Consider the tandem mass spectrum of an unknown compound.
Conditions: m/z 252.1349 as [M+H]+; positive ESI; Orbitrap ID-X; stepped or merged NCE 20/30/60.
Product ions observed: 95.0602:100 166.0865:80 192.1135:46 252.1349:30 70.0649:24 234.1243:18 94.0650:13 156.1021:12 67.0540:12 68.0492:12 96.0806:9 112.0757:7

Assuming [M+H]+, what neutral mass results? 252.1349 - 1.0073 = 251.1276 Da.
A 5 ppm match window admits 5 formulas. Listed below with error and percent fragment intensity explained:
C9H18FN3O4 -2.0 ppm, 28%
C12H17N3O3 +2.5 ppm, 100%
C10H19F2N3S +3.4 ppm, 51%
C10H22NO4P -4.1 ppm, 23%
Evidence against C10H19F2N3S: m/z 166.0865 is matched only by C9H12NO2+ from C12H17N3O3.
Formula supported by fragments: C12H17N3O3, +2.5 ppm, RDBE 6.
The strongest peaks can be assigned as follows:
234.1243 C12H16N3O2+, loss of water (H2O)
192.1135 C10H14N3O+, loss of acetic acid (C2H4O2)
166.0865 C9H12NO2+, loss of C3H6N2O
156.1021 C8H14NO2+, loss of C4H4N2O
95.0602 C5H7N2+, loss of C7H11NO3
94.0650 C6H8N+, loss of C6H10N2O3
70.0649 C4H8N+, loss of C8H10N2O3; pyrrolinium (proline/pyrrolidine immonium)
68.0492 C4H6N+, loss of C8H12N2O3
67.0540 C5H7+, loss of C7H11N3O3
Matched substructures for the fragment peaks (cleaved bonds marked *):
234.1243 *C(=O)CC1CCCN1C(=O)C(C)n1cccn1
192.1135 *C1CCCN1C(=O)C(C)n1cccn1
166.0865 *C(=O)CC1CCCN1C(=O)C(*)C
95.0602 *C(C)n1cccn1
Everything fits CC(C(=O)N1CCCC1CC(=O)O)n1cccn1, a C12H17N3O3 molecule.
